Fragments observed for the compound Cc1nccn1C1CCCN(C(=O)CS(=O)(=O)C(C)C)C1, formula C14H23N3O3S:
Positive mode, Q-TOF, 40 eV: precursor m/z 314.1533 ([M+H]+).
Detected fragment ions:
232.100 0.052
192.114 0.057
178.054 0.073
172.043 0.115
164.119 0.232
130.033 0.042
126.092 0.718
125.084 0.482
124.007 0.027
110.061 0.180
97.089 0.031
84.081 1.000
83.073 0.247
83.061 0.211
82.066 0.168
72.045 0.083
Collision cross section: 168.0
